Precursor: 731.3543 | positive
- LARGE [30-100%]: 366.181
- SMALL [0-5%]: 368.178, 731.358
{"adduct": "[2M+H]+", "formula": "C21H23N3O3", "precursor_ion": "C42H47N6O6+", "fragments": "366.181 C21H24N3O3+", "instrument": "Bruker timsTOF Pro 2", "collision_energy": "20 eV", "ccs": "262.9"}
